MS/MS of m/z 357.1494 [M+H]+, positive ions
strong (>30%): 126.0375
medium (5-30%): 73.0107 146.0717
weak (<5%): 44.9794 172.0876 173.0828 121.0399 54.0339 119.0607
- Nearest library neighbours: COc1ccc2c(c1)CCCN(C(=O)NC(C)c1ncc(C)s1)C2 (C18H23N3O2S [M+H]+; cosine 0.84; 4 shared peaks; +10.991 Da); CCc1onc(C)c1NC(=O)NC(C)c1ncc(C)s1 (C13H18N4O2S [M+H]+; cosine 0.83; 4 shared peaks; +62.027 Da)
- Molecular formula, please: C17H20N6OS
- What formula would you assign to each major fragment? 146.0717 C8H8N3+; 126.0375 C6H8NS+
- RDBE: 11
- What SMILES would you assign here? Cc1csc(C(C)NC(=O)N2CCN(c3ccc(C#N)cn3)CC2)n1
- Instrument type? Orbitrap ID-X
- CE: NCE 60
